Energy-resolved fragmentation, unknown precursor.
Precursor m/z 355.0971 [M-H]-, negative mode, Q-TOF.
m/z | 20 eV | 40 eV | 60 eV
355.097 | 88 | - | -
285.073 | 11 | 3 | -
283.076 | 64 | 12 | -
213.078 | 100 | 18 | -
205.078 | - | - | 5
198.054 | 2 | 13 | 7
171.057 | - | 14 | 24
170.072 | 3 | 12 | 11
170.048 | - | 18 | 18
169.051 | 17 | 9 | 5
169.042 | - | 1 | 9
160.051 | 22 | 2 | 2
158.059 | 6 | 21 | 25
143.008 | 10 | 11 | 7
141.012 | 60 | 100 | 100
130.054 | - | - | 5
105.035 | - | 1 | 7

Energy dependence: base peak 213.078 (C11H9N4O-) at low CE -> 141.012 (C7H6ClO-) at high CE.
Write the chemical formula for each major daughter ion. 283.076 C15H12ClN4-, 213.078 C11H9N4O-, 169.051 C9H5N4-, 158.059 C10H8NO-, 141.012 C7H6ClO-
Chemical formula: C18H17ClN4O2
2D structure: C(=O)(Nc1ccc(-c2nnc[nH]2)cc1)C(C)Oc1cc(C)ccc1Cl
